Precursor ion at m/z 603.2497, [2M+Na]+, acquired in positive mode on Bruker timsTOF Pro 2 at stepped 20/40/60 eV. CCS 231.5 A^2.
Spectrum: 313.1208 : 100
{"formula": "C12H22N2O4S", "precursor_ion": "C24H44N4NaO8S2+"}
